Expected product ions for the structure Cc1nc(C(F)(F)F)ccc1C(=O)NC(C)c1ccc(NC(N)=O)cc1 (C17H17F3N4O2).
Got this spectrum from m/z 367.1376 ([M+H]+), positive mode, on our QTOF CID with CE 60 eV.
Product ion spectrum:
[77.040,6],[91.056,3],[93.059,6],[93.071,4],[94.066,6] C6H8N+,[103.055,20],[118.066,6],[119.074,4],[120.082,100],[128.050,2],[140.031,2],[157.058,4],[160.038,5] C7H5F3N+,[188.033,3] C8H5F3NO+
